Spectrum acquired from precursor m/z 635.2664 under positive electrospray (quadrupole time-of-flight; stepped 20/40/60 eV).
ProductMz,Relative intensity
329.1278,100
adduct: [2M+Na]+
formula: C16H19FN2O3
rdbe: 8
